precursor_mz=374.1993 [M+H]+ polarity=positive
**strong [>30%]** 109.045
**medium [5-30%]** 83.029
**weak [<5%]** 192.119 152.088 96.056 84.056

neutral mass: 373.1914
formula: C19H24FN5O2
smiles: NC(=O)CCn1ccc(NC(=O)C2CCCN(Cc3cccc(F)c3)C2)n1
instrument: Bruker timsTOF Pro 2
collision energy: 60 eV
ccs: 189.3
